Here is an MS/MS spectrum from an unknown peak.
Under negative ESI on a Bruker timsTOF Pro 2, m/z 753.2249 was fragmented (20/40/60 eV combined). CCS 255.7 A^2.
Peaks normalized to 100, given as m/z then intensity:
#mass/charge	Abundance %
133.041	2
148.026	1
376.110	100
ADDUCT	[2M-H]-
NEUTRAL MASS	377.1158
PRECURSOR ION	C32H37N10O8S2-
FORMULA	C16H19N5O4S
RDBE	10
GROUPS	sulfonamide; benzene ring; imidazole; pyrazole
SMILES	CCn1cc(C2OCCC2NS(=O)(=O)c2ccc3[nH]c(=O)[nH]c3c2)cn1
